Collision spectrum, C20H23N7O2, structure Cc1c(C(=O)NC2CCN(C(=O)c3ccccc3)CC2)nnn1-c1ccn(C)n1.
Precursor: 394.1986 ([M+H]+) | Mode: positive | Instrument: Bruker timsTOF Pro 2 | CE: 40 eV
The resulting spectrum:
77.039 : 16 "C6H5+"
105.034 : 100 "C7H5O+"
124.088 : 7
134.071 : 14
136.087 : 4
162.067 : 21 "C8H8N3O+"
187.124 : 7 "C12H15N2+"
188.108 : 7 "C12H14NO+"
